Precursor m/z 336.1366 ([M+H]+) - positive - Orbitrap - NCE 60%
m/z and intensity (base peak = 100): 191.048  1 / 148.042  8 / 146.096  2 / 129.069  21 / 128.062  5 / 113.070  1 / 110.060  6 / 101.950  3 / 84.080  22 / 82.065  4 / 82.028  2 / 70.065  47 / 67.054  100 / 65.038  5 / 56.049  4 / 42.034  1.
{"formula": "C16H21N3O3S", "smiles": "NS(=O)(=O)CC1CCCN1C(=O)NC1C2Cc3ccccc3C21"}
